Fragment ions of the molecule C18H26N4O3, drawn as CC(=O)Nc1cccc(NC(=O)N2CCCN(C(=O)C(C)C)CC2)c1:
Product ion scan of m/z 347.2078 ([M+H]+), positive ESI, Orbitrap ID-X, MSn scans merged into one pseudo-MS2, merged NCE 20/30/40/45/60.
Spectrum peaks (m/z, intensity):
# +++ [above 30% of base peak]
44.0495 [C2H6N+],58.0650 [C3H8N+],101.1072 [C5H13N2+],171.1491 [C9H19N2O+]
# ++ [5-30%]
112.1118 [C7H14N+],127.0863 [C6H11N2O+],347.2057 [C18H27N4O3+]
